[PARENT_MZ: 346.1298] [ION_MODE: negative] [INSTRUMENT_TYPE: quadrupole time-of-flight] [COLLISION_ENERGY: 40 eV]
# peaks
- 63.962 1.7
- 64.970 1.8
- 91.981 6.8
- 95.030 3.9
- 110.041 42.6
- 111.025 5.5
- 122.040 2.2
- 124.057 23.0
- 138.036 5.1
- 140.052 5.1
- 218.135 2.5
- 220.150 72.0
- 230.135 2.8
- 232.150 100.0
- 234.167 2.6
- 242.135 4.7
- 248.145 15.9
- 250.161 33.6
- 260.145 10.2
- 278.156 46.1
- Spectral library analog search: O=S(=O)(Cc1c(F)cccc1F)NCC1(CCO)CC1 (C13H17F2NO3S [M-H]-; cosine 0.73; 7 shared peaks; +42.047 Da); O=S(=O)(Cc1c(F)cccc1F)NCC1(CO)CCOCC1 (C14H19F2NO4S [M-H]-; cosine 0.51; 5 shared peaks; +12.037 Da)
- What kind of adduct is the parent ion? [M-H]-
- Assigned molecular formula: C16H23F2NO3S
- Identify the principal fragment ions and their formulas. 95.030 C6H4F-; 91.981 CH2NO2S-
- Notes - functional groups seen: alcohol; sulfonamide; benzene ring; aryl fluoride
- What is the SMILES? O=S(=O)(Cc1c(F)cccc1F)NCC1(CCO)CCCCC1
